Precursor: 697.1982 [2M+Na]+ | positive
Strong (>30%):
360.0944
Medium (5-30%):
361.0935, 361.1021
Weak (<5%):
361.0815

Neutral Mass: 337.1038
Formula: C16H14F3N3O2
Instrument: Bruker timsTOF Pro 2
Collision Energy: 20 eV
Ccs: 243.0
